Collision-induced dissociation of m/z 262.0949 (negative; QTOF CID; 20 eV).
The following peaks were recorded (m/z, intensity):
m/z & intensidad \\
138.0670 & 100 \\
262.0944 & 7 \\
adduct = [M-H]-
neutral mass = 263.1018
formula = C11H13N5O3
precursor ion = C11H12N5O3-
groups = carboxylic acid; amide; pyrazole
smiles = CCn1nccc1C(=O)Nc1ccn(CC(=O)O)n1
